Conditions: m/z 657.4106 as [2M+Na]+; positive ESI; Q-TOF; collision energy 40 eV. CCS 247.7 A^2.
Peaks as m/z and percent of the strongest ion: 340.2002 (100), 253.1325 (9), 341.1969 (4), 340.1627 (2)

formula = C18H27N3O2
precursor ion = C36H54N6NaO4+
fragments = 340.2002 C18H27N3NaO2+, 253.1325 C16H17N2O+
smiles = CC(C)N1CCC(Nc2ccccc2CN2CCOCC2)C1=O
name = 3-({2-[(morpholin-4-yl)methyl]phenyl}amino)-1-(propan-2-yl)pyrrolidin-2-one
